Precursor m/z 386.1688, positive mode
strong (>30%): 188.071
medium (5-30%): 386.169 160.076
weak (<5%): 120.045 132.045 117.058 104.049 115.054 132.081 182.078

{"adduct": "[M+H]+", "formula": "C21H21F2N3O2", "fragments": "188.071 C11H10NO2+; 160.076 C10H10NO+", "smiles": "O=C(NC1CCN(c2c(F)cccc2F)C1)c1ccc(N2CCCC2=O)cc1", "instrument": "Bruker timsTOF Pro 2", "collision_energy": "stepped 20/40/60 eV", "ccs": "195.4"}
